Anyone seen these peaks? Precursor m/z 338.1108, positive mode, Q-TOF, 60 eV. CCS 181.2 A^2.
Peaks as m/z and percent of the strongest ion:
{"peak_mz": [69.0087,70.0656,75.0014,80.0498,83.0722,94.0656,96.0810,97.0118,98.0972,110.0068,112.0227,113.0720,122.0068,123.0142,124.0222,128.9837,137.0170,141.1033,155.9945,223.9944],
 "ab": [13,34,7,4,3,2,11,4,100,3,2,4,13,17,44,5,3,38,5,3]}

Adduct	[M+H]+
Neutral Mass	337.1031
Precursor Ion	C14H20N5OS2+
Formula	C14H19N5OS2
Smiles	Cc1ccsc1-c1nsc(NC(=O)NC2CCN(C)CC2)n1
